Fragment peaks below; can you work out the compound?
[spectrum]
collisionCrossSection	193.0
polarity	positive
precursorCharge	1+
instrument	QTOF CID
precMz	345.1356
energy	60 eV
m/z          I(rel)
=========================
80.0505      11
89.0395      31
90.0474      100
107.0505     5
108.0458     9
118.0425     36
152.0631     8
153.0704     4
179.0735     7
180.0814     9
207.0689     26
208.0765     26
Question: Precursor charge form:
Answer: [M+H]+
Question: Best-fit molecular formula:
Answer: C20H16N4O2
Question: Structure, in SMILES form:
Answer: O=C(Nc1ccccc1O)c1ccc(Cn2nnc3ccccc32)cc1
